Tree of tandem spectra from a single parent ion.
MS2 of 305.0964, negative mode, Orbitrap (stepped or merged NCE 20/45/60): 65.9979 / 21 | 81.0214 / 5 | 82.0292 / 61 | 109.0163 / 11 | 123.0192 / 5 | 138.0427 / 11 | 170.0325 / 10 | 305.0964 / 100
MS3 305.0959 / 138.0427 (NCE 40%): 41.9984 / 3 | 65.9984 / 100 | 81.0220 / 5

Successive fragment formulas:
C15H17N2O3S-, minus C9H11OS gives C6H6N2O2-
{"adduct": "[M-H]-", "formula": "C15H18N2O3S", "smiles": "Cc1oncc1C(=O)NCC1(c2cccs2)CCOCC1"}
